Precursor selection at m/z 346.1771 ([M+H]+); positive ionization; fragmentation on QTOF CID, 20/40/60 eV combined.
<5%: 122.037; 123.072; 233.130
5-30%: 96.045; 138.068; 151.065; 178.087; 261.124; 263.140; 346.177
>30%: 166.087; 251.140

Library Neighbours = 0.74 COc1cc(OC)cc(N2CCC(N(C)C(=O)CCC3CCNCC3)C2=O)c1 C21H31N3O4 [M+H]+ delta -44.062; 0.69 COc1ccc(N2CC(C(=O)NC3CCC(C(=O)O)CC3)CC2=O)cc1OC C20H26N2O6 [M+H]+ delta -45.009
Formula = C18H23N3O4
Fragments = 263.140 C14H19N2O3+, 251.140 C13H19N2O3+, 166.087 C9H12NO2+
Smiles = O(C)c1cc(OC)cc(N2CCC(N(C)Cc3cnoc3C)C2=O)c1
Name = 1-(3,5-dimethoxyphenyl)-3-{methyl[(5-methyl-1,2-oxazol-4-yl)methyl]amino}pyrrolidin-2-one
